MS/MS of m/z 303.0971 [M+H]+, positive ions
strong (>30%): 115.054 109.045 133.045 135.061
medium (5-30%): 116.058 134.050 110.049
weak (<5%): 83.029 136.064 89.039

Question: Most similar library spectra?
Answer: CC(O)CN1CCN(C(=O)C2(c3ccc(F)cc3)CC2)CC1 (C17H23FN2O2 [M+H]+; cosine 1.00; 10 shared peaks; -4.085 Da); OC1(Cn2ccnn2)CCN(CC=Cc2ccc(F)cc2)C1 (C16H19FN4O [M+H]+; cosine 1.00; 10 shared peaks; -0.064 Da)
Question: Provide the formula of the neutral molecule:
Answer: C16H15FN2OS
Question: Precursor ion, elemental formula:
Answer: C16H16FN2OS+
Question: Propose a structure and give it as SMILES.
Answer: c1sc(NC(=O)C2(c3ccc(F)cc3)CC2)nc1C1CC1
Question: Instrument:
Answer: Bruker timsTOF Pro 2
Question: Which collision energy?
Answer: 60 eV
Question: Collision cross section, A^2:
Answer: 171.0
